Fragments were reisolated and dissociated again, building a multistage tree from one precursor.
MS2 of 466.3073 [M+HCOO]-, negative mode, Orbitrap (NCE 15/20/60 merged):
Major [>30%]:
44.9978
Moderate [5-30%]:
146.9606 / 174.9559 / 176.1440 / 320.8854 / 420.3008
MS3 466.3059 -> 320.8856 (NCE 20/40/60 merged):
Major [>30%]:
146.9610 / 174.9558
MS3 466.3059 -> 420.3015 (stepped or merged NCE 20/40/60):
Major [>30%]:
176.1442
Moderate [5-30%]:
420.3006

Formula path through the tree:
C28H40N3O3- -(CH2O2)-> C27H38N3O-
Based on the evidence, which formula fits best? C27H39N3O. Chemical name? Nevanimibe. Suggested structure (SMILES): CC(C)c1cccc(C(C)C)c1NC(=O)NCC1(c2ccc(N(C)C)cc2)CCCC1.
